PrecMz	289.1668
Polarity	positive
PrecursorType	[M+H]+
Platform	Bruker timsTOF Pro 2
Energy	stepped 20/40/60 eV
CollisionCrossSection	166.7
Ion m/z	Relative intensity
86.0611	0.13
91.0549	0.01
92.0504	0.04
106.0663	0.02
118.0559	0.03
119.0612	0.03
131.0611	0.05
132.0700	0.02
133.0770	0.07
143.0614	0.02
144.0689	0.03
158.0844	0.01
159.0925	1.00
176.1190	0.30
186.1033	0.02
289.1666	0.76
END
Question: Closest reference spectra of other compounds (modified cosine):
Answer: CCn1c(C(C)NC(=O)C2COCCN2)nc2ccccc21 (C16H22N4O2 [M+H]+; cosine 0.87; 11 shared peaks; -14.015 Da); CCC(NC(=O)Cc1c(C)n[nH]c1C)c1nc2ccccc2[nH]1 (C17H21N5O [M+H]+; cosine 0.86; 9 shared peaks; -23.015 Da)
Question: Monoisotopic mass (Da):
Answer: 288.1586
Question: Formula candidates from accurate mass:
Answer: C7H22ClFN8O (+2.1 ppm), C15H20N4O2 (+3.1 ppm), C14H24O6 (+7.8 ppm), C8H17FN10O (+8.5 ppm); 16 CHNOPSFCl formulas within 10 ppm
Question: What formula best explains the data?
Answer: C15H20N4O2
Question: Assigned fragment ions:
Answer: 176.1190 C10H14N3+, 159.0925 C10H11N2+, 133.0770 C8H9N2+, 131.0611 C8H7N2+, 119.0612 C7H7N2+, 86.0611 C4H8NO+
Question: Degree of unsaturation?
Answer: 8
Question: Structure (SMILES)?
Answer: CC(NC(=O)C1COCCN1)c1nc2ccccc2n1C
Question: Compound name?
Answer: N-[1-(1-methyl-1H-1,3-benzodiazol-2-yl)ethyl]morpholine-3-carboxamide
